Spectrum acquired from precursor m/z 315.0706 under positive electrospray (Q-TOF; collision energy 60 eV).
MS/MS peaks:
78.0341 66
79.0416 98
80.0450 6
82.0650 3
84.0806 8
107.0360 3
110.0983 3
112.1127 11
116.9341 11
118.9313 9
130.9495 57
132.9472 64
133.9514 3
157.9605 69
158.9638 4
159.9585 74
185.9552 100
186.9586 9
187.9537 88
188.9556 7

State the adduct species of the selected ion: [M+H]+
neutral_monoisotopic_mass: 314.0630
Proposed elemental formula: C13H19BrN2O2
Ion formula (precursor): C13H20BrN2O2+
RDBE: 5
Connectivity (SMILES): CC(O)C1CCCCN1C(=O)c1cc(Br)cn1C
